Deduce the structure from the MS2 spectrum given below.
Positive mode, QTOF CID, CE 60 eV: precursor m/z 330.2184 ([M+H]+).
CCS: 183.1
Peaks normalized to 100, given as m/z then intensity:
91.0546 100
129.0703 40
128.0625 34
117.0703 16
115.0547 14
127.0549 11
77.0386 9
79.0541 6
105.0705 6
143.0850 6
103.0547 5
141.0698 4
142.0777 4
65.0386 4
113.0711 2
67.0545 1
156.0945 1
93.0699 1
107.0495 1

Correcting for [M+H]+, the parent compound comes out at 330.2184 - 1.0073 = 329.2111 Da.
Accurate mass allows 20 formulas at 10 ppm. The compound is C19H27N3O2 (+2.4 ppm, 8 rings plus double bonds).
Fragment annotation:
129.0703 C10H9+, loss of C9H19N3O2
128.0625 C10H8+, loss of C9H20N3O2
127.0549 C10H7+, loss of C9H21N3O2
117.0703 C9H9+, loss of C10H19N3O2
115.0547 C9H7+, loss of C10H21N3O2
91.0546 C7H7+, loss of C12H21N3O2; benzyl/tropylium
77.0386 C6H5+, loss of C13H23N3O2; phenyl
Possible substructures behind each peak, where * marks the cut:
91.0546 *C(*)c1ccccc1
77.0386 *c1ccccc1
Record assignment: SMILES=CC(C)c1noc(CNC(c2ccccc2)C2(CO)CCCC2)n1; formula=C19H27N3O2
